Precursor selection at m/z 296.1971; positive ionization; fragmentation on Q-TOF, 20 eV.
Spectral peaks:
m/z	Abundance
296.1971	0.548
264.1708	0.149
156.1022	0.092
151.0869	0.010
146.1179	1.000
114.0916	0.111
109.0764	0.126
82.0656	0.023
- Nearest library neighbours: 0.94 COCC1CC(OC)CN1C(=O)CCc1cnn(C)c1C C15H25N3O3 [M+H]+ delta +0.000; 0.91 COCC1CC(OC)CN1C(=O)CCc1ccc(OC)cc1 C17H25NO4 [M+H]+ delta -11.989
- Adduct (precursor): [M+H]+
- Give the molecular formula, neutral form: C15H25N3O3
- What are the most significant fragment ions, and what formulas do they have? 264.1708 C14H22N3O2+; 156.1022 C8H14NO2+; 146.1179 C7H16NO2+; 114.0916 C6H12NO+; 109.0764 C6H9N2+
- What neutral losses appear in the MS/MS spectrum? CH4O (methanol) to 264.1708
- Functional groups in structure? amide; methoxy; pyrrolidine; pyrazole
- Identify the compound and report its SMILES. C1(COC)CC(OC)CN1C(=O)CCc1c(C)n[nH]c1C
